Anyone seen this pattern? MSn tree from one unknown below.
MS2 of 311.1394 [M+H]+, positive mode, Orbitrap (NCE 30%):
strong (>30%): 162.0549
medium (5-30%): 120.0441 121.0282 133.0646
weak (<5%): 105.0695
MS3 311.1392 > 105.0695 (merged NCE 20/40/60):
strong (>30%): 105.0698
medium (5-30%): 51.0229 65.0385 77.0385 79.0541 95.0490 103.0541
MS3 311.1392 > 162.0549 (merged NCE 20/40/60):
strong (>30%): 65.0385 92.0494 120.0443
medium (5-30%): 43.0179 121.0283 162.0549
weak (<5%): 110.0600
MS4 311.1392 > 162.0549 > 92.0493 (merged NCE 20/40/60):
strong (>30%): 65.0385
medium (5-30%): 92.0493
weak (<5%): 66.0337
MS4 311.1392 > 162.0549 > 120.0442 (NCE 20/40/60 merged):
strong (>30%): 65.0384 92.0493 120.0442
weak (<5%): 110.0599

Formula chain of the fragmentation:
C18H19N2O3+ -(C10H10N2O3)-> C8H9+
C18H19N2O3+ -(C9H11NO)-> C9H8NO2+ -(C3H2O2)-> C6H6N+
C18H19N2O3+ -(C9H11NO)-> C9H8NO2+ -(C2H2O)-> C7H6NO+
Q: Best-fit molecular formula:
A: C18H18N2O3
Q: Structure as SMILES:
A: CC(=O)Nc1ccc(C(=O)NCC2COc3ccccc32)cc1
